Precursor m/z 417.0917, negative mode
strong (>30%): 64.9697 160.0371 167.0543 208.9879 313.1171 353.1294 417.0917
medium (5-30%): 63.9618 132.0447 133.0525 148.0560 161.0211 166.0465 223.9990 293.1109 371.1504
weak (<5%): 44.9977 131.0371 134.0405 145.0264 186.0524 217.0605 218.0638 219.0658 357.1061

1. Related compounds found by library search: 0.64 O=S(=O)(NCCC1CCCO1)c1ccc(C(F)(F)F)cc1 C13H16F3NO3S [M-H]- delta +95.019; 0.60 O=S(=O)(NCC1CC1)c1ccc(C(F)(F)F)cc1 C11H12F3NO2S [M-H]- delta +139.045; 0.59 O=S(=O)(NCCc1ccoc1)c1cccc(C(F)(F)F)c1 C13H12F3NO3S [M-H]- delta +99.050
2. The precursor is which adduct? [M-H]-
3. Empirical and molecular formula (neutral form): C18H21F3N2O2S2
4. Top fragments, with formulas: 145.0264 C7H4F3-, 64.9697 HO2S-, 63.9618 O2S-
5. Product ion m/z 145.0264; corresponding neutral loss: C11H16N2O2S2
6. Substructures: tertiary amine; sulfonamide; benzene ring; piperidine; thiophene; trifluoromethyl
7. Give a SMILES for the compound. O=S(=O)(NCCN1CCC(c2cccs2)CC1)c1ccc(C(F)(F)F)cc1
8. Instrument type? Orbitrap ID-X
9. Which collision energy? NCE 45
